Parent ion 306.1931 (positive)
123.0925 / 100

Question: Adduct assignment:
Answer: [M+H]+
Question: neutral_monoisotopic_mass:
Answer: 305.1852
Question: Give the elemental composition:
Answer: C15H23N5O2
Question: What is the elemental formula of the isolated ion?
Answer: C15H24N5O2+
Question: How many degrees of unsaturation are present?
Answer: 7
Question: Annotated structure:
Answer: Cn1nc(C)c(CNCC2CCC(c3nc(C)no3)O2)c1C
Question: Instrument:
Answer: Bruker timsTOF Pro 2
Question: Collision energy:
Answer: 40 eV
Question: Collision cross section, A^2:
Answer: 170.3
